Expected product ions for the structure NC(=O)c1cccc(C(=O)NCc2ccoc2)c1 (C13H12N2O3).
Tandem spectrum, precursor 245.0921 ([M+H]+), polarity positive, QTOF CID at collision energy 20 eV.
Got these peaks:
SHORT (≤ 5 %): 120.045 [C7H6NO+] 177.067 [C9H9N2O2+]
MEDIUM (5–30 %): 80.049 [C5H6N+]
TALL (> 30 %): 81.034 [C5H5O+] 148.040 [C8H6NO2+]
CCS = 158.4
